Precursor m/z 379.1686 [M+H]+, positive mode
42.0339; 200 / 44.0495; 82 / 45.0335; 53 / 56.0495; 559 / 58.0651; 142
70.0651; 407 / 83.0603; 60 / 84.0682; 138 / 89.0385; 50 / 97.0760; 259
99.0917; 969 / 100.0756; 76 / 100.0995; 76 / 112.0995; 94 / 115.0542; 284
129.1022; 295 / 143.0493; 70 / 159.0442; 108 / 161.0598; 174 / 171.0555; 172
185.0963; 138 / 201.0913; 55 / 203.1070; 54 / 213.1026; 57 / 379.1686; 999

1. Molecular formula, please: C19H26N2O4S
2. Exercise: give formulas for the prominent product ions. 129.1022 C6H13N2O+, 115.0542 C9H7+, 99.0917 C5H11N2+, 70.0651 C4H8N+, 56.0495 C3H6N+
3. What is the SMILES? CCCOc1ccc2cc(S(=O)(=O)N3CCN(CCO)CC3)ccc2c1
4. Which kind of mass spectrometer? Orbitrap ID-X, MSn scans merged into one pseudo-MS2
5. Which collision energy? stepped or merged NCE 20/40/45/60
